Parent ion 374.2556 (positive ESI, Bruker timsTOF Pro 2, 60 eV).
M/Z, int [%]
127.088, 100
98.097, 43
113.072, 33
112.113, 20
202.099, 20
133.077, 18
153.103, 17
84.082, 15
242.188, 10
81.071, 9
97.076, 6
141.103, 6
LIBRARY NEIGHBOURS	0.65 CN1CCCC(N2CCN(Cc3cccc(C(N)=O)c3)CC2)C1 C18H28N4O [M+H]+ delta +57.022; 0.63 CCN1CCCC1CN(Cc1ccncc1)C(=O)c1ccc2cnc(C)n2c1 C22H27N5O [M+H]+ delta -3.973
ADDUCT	[M+H]+
FORMULA	C20H31N5O2
FRAGMENTS	202.099 C11H12N3O+, 127.088 C6H11N2O+, 113.072 C5H9N2O+, 112.113 C7H14N+, 98.097 C6H12N+
SMILES	Cc1nc2ccccc2n1CCNC(=O)N1CCN(CC(C)(C)O)C(C)C1
